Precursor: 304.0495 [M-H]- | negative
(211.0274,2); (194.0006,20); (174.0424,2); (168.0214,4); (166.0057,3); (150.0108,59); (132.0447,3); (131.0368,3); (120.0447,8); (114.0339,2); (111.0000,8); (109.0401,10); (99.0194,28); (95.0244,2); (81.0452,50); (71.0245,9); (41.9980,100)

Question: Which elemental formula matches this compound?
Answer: C14H12ClN3O3
Question: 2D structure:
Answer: O=C(CNC(=O)c1ccc(Cl)cc1)NN=Cc1ccoc1
Question: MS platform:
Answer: Orbitrap ID-X
Question: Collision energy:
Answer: NCE 60%
